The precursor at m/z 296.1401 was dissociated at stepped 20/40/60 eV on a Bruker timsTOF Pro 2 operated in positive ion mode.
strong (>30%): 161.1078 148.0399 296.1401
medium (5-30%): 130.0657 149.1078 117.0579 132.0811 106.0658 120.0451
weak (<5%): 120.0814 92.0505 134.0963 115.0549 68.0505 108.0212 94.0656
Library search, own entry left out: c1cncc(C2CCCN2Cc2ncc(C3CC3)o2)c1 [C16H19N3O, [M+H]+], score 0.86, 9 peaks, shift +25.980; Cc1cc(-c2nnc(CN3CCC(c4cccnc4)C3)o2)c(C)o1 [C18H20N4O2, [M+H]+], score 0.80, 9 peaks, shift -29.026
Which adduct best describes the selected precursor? [M+H]+
Neutral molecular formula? C17H17N3O2
Which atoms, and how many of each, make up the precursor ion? C17H18N3O2+
Determine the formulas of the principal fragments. 161.1078 C10H13N2+; 149.1078 C9H13N2+; 148.0399 C8H6NO2+; 132.0811 C9H10N+; 130.0657 C9H8N+; 120.0451 C7H6NO+; 117.0579 C8H7N+; 106.0658 C7H8N+
Groups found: phenol; tertiary amine; benzene ring; pyridine; pyrrolidine
Canonical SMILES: c1cc(O)cc2oc(CN3CCC(c4cccnc4)C3)nc12
Identified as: 2-{[3-(pyridin-3-yl)pyrrolidin-1-yl]methyl}-1,3-benzoxazol-6-ol
